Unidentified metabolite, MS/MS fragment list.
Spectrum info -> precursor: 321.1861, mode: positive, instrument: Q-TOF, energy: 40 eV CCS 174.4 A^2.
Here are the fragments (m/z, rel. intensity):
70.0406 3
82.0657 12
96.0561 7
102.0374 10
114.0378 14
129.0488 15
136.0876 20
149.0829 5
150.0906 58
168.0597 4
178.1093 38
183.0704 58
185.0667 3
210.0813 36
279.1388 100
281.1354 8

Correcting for [M+H]+, the parent compound comes out at 321.1861 - 1.0073 = 320.1788 Da.
The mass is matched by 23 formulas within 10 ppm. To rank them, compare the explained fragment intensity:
C15H24N6S +1.6 ppm, 97%
C13H26FN4O2P +3.4 ppm, 90%
C17H25ClN4 +6.4 ppm, 87%
C14H28N2O4S +5.8 ppm, 82%
Selected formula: C15H24N6S (error +1.6 ppm, RDBE 7).
Explaining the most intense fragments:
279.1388 C12H19N6S+, loss of propene (C3H6)
168.0597 C7H10N3S+, loss of C8H15N3
150.0906 C7H10N4+, loss of C8H15N2S
149.0829 C7H9N4+, loss of C8H16N2S
136.0876 C7H10N3+, loss of C8H15N3S
129.0488 C5H9N2S+, loss of C10H16N4
96.0561 C4H6N3+, loss of C11H19N3S
82.0657 C5H8N+, loss of C10H17N5S
70.0406 C2H4N3+, loss of C13H21N3S
Candidate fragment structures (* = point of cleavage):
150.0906 *N1CCC(c2nncn2*)CC1
149.0829 *N1CCC(c2nncn2*)CC1
129.0488 *c1nc(C(C)C)ns1
82.0657 *C1CCN(*)CC1
Annotation: CC(C)c1nsc(N2CCC(c3nncn3C(C)C)CC2)n1, C15H24N6S
